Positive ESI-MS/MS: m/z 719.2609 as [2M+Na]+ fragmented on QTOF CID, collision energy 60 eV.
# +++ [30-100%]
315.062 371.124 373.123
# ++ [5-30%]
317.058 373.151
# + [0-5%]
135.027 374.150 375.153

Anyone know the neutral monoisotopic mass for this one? 348.1353
Molecular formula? C17H21ClN4O2
Major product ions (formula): 371.124 C17H21ClN4NaO2+, 315.062 C13H13ClN4NaO2+
Predicted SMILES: CC(C)(C)n1cc(C(=O)NC2CCCOc3c(Cl)cccc32)nn1
